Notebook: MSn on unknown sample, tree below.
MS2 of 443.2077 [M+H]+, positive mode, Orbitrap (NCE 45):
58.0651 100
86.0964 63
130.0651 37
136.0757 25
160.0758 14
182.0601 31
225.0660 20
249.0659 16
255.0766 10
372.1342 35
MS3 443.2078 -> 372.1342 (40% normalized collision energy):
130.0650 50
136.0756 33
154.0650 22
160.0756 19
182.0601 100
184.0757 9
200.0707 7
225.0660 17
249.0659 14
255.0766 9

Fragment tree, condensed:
C26H27N4O3+ -(C4H9N)-> C22H18N3O3+
- What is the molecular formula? C26H26N4O3
- Class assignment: N-alkylindoles
- SMILES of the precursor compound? COc1ccc2c(c1)c(C1=C(c3c[nH]c4ccccc34)C(=O)NC1=O)cn2CCCN(C)C
